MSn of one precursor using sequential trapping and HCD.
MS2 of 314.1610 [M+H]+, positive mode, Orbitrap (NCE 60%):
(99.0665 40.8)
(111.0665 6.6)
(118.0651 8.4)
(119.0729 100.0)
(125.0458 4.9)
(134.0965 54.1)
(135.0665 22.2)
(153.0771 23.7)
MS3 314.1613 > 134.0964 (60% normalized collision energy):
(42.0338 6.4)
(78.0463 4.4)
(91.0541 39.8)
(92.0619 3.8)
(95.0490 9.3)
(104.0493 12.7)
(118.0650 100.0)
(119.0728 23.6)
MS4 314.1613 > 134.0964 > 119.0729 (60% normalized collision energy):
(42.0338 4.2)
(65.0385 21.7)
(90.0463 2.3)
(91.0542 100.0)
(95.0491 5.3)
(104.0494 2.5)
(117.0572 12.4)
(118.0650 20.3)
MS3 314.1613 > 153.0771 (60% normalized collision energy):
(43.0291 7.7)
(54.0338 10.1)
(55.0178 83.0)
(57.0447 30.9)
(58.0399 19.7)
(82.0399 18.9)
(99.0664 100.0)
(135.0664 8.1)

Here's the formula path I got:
C16H20N5O2+ -(C7H8N4O2)-> C9H12N+ -(CH3)-> C8H9N+
C16H20N5O2+ -(C10H11NO)-> C6H9N4O+
FORMULA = C16H19N5O2
SMILES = CCc1ccccc1N1CC(C(=O)Nc2n[nH]c(C)n2)CC1=O
